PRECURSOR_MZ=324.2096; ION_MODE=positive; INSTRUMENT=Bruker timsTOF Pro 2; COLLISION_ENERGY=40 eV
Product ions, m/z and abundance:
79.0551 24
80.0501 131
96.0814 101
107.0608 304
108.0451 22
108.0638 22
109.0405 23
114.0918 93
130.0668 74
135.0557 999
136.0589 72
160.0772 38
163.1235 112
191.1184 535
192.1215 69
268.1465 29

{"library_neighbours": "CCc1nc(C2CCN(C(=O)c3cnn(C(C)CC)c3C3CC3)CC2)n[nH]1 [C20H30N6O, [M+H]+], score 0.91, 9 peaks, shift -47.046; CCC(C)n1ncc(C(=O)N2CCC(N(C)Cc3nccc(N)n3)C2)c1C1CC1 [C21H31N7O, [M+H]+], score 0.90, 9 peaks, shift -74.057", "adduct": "[M+H]+", "neutral_mass": "323.2009", "formula": "C17H26FN3O2", "fragments": "191.1184 C11H15N2O+, 135.0557 C7H7N2O+, 107.0608 C6H7N2+", "smiles": "CC(C)Cn1ncc(C(=O)N2CCCC(F)(CO)C2)c1C1CC1", "name": "{1-[5-cyclopropyl-1-(2-methylpropyl)-1H-pyrazole-4-carbonyl]-3-fluoropiperidin-3-yl}methanol"}
